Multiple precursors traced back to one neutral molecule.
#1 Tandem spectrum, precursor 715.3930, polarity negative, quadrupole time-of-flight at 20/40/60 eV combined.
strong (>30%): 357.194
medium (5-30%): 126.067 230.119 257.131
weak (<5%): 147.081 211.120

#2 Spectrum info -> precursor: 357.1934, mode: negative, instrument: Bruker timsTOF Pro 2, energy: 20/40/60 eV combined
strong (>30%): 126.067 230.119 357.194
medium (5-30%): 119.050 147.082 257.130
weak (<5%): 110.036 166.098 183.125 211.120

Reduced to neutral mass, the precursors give 358.2001 from 715.3930 as [2M-H]-, 358.2007 from 357.1934 as [M-H]-.
{"formula": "C19H26N4O3", "fragments": "from the [M-H]- precursor, 230.119 C14H16NO2-, 147.082 C10H11O-, 126.067 C5H8N3O-, 119.050 C8H7O-, 110.036 C4H4N3O-", "smiles": "CN(C)Cc1nc(C(C)(C)NC(=O)C2CCCc3c(O)cccc32)no1"}
